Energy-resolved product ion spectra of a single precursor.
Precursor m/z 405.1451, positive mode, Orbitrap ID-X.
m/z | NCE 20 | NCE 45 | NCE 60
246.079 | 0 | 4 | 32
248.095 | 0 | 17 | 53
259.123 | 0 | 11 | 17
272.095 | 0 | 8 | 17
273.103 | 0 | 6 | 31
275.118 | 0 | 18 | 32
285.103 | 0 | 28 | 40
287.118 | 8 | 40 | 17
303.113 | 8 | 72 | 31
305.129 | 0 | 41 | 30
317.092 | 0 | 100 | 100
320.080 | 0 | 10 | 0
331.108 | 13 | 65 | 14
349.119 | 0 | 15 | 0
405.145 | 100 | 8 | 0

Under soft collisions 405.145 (C23H21N2O5+) leads; under hard collisions 317.092 (C19H13N2O3+) leads.
ADDUCT: [M+H]+
FORMULA: C23H20N2O5
CLASS: Alkaloids and derivatives > Camptothecins
NAME: Camptothecin-20-O-propionate
SMILES: CCC(=O)OC1(CC)C(=O)OCc2c1cc1n(c2=O)Cc2cc3ccccc3nc2-1
